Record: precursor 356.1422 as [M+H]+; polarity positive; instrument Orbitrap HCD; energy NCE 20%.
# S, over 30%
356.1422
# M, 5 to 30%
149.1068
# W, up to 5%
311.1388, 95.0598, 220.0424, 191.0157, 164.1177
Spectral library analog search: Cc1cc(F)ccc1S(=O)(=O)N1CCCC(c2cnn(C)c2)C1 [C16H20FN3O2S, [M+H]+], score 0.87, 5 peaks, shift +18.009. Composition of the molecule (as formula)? C19H21N3O2S. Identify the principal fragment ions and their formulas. 149.1068 C9H13N2+. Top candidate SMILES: Cn1cc(C2CCCN(S(=O)(=O)c3cccc4ccccc34)C2)cn1.
